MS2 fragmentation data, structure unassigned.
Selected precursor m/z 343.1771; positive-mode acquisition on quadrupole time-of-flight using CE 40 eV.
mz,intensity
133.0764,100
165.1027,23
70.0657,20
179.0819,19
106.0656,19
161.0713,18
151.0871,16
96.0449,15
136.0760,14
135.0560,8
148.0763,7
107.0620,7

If [M+H]+ is correct, the neutral compound is 343.1771 - 1.0073 = 342.1698 Da.
Neutral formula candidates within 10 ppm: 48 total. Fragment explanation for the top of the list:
C15H23FN4O4 -1.5 ppm, 100%
C18H22N4O3 +1.8 ppm, 97%
C16H27N2O4P -3.0 ppm, 100%
C13H23ClN8O +4.4 ppm, 100%
Result: C18H22N4O3 (+1.8 ppm, RDBE 10). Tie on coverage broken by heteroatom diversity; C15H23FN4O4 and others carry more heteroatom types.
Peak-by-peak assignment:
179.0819 C9H11N2O2+, loss of C9H12N2O
165.1027 C9H13N2O+, loss of C9H10N2O2
161.0713 C9H9N2O+, loss of C9H14N2O2
151.0871 C8H11N2O+, loss of C10H12N2O2
136.0760 C8H10NO+, loss of C10H13N3O2
133.0764 C8H9N2+, loss of C10H14N2O3
106.0656 C7H8N+, loss of C11H15N3O3
96.0449 C5H6NO+, loss of C13H17N3O2
70.0657 C4H8N+, loss of C14H15N3O3; pyrrolinium (proline/pyrrolidine immonium)
Substructure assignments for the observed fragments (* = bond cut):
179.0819 *C(=O)c1c[nH]nc1C1CCOCC1
165.1027 *N1CCC(Oc2ccccn2)C1
161.0713 *N1CCC(Oc2ccccn2)C1
151.0871 *c1c[nH]nc1C1CCOCC1
Candidate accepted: O=C(c1c[nH]nc1C1CCOCC1)N1CCC(Oc2ccccn2)C1, C18H22N4O3.
